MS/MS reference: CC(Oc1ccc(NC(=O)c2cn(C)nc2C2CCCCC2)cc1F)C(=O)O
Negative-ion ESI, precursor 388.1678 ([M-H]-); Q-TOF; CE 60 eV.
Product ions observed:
mz 125.0280; y 100
mz 226.0618; y 9
mz 253.1239; y 9
mz 280.1095; y 13
mz 281.1171; y 27
mz 295.1328; y 12
mz 296.1409; y 8
mz 316.1483; y 24
